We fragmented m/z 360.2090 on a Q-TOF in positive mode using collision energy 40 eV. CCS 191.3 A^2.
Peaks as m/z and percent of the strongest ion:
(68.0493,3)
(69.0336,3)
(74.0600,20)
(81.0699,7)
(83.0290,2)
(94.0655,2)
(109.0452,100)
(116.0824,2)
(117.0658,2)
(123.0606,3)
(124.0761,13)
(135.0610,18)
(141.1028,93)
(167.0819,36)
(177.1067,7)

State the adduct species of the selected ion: [M+H]+. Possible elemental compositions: C13H26FN9S (+0.4 ppm), C20H26FN3O2 (+2.3 ppm), C15H27ClFN7 (+4.7 ppm), C15H32F2NO4P (-5.5 ppm), C13H31FN3O5P (+8.9 ppm); 42 CHNOPSFCl formulas within 10 ppm. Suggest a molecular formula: C20H26FN3O2. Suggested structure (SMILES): c1cccc(F)c1C(NC(=O)N1CC(NC(=O)C2CC2)C1)C1CCCC1.
